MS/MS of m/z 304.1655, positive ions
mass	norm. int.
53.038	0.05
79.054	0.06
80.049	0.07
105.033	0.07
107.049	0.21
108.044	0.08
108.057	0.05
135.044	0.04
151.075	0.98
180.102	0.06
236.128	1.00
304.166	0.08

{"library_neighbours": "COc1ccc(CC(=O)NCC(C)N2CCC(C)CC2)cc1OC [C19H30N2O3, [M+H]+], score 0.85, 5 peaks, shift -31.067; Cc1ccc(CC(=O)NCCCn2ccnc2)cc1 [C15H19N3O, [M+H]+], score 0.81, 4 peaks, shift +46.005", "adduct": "[M+H]+", "neutral_mass": "303.1583", "formula": "C16H21N3O3", "fragments": "236.128 C13H18NO3+; 180.102 C10H14NO2+; 151.075 C9H11O2+; 108.057 C7H8O+; 107.049 C7H7O+; 105.033 C7H5O+; 80.049 C5H6N+; 79.054 C6H7+", "diagnostic_ions": "107.049 = hydroxybenzyl", "rdbe": "8", "smiles": "COc1ccc(CC(=O)NCCCn2ccnc2)cc1OC", "name": "2-(3,4-dimethoxyphenyl)-N-[3-(1H-imidazol-1-yl)propyl]acetamide", "instrument": "Orbitrap ID-X, MSn scans merged into one pseudo-MS2", "collision_energy": "merged NCE 20/30/40/60"}
